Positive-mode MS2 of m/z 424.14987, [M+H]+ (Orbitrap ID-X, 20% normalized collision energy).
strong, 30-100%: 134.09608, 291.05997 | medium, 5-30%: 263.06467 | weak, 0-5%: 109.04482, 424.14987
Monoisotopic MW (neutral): 423.1417. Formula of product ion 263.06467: C13H12FN2OS+. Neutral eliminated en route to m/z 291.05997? C9H11N. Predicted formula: C23H22FN3O2S. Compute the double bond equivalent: 14. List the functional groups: amide; thioether; benzene ring; pyrimidine; aryl fluoride. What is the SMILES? Cc1[nH]c(SCc2ccccc2F)nc(=O)c1CC(=O)N1CCc2ccccc2C1.
